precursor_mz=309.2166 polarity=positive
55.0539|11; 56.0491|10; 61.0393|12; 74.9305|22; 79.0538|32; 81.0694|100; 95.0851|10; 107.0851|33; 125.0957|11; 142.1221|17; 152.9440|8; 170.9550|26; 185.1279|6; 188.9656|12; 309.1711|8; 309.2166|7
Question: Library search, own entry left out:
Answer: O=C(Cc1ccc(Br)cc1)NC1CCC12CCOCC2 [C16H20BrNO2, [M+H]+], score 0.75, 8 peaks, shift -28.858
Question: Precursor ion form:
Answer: [M+H]+
Question: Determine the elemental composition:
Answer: C17H28N2O3
Question: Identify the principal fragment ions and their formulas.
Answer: 107.0851 C8H11+, 81.0694 C6H9+, 79.0538 C6H7+
Question: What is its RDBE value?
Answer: 5
Question: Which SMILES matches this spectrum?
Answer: O=C(NC1CC2(CCOCC2)C1)NC1CC2(CCOCC2)C1
Question: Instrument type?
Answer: Orbitrap ID-X
Question: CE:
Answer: NCE 45
